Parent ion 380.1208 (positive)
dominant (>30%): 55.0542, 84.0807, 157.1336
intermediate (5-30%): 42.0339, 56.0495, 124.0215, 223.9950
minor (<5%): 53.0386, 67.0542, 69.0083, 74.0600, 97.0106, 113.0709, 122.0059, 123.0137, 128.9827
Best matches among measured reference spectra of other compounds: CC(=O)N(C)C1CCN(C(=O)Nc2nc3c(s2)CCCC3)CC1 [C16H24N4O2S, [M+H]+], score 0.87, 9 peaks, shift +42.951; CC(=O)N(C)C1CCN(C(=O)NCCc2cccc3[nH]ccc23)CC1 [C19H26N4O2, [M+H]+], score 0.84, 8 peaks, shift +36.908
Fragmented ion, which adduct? [M+H]+
Neutral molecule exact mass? 379.1137
Which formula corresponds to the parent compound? C16H21N5O2S2
MS2 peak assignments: 157.1336 C8H17N2O+; 84.0807 C5H10N+; 55.0542 C4H7+
Anything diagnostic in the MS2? 84.0807 = tetrahydropyridinium (piperidine type)
SMILES: C(=O)(Nc1nc(-c2sccc2C)ns1)N1CCC(N(C)C(C)=O)CC1
Instrument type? Orbitrap ID-X, MSn scans merged into one pseudo-MS2
Collision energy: merged NCE 15/20/40/60
